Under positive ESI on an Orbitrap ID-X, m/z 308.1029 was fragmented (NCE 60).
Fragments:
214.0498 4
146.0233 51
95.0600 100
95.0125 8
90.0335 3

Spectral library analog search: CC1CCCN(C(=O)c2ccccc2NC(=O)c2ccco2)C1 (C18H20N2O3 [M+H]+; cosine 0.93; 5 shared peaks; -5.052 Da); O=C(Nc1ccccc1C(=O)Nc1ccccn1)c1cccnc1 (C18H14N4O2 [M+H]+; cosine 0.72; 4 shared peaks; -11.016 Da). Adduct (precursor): [M+H]+. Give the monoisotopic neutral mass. 307.0957. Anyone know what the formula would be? C17H13N3O3. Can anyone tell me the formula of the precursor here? C17H14N3O3+. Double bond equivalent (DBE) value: 13. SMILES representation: O=C(Nc1ccccc1C(=O)Nc1ccncc1)c1ccco1.
